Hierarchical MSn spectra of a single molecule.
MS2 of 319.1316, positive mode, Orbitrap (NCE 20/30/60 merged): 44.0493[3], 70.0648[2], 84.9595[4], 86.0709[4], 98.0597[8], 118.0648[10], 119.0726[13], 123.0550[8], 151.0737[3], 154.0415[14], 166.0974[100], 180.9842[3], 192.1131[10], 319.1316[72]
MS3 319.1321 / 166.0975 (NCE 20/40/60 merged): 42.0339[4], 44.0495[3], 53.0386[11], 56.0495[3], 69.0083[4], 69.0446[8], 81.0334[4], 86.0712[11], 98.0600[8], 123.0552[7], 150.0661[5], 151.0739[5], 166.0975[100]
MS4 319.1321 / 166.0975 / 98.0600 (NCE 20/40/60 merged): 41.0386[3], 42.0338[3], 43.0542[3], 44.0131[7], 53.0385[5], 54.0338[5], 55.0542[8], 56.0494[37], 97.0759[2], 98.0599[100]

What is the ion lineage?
C16H20ClN4O+, minus C8H8ClN gives C8H12N3O+
Question: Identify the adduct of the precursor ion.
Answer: [M+H]+
Question: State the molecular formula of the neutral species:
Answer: C16H19ClN4O
Question: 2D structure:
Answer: CCc1cc(=O)nc(N2CCN(c3ccccc3Cl)CC2)[nH]1
